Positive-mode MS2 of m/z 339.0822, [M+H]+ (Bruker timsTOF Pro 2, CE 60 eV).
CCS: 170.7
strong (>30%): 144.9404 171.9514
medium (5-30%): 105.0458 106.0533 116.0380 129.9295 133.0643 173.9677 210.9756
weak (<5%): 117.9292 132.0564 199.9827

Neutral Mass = 338.0742
Formula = C14H19BrN4O
Fragments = 199.9827 C6H7BrN3+, 173.9677 C4H5BrN3+, 171.9514 C4H3BrN3+, 132.0564 C7H6N3+, 116.0380 C7H4N2+
Smiles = C=CCN(C(=O)c1nc(NC(C)C)ncc1Br)C1CC1
